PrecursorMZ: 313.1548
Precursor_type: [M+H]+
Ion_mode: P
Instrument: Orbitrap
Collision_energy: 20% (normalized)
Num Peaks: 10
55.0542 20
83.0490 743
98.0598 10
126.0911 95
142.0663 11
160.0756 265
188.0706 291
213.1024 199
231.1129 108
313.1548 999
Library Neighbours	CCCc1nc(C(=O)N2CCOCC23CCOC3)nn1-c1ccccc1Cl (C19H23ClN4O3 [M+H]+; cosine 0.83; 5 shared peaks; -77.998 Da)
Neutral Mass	312.1474
Formula	C18H20N2O3
Groups	amide, benzene ring, pyridine, morpholine
Smiles	Cc1cc(C(=O)N2CCOCC23CCOC3)nc2ccccc12
